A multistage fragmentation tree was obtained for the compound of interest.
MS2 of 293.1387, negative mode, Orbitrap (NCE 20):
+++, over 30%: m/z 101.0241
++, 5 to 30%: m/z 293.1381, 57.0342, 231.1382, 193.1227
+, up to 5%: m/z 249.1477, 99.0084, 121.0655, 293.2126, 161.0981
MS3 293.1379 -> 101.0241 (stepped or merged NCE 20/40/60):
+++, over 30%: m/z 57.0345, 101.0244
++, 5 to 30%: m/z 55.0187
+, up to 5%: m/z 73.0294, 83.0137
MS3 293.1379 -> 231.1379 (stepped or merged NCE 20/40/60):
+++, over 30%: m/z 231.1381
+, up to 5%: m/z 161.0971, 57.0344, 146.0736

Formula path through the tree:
C16H21O5- -(C12H16O2)-> C4H5O3-
C16H21O5- -(CH2O3)-> C15H19O2-
ADDUCT	[M-H]-
FORMULA	C16H22O5
CLASS	Lipids and lipid-like molecules > Fatty Acyls > Fatty acids and conjugates
NP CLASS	Fatty acids; Eicosanoids; Prostaglandins
SMILES	CC(=O)CCCC=CC1CC(=O)CC1C(O)C=CC(=O)O
NAME	(E)-4-hydroxy-4-[4-oxo-2-[(E)-6-oxohept-1-enyl]cyclopentyl]but-2-enoic acid
